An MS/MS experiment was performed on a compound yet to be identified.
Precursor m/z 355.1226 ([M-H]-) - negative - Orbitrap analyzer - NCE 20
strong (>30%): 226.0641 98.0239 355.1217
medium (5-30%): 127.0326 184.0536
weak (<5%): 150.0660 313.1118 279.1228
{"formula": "C18H20N4O2S", "smiles": "CC(=O)NC(Cc1c[nH]c2ccccc12)C(=O)Nc1nc(C)c(C)s1"}
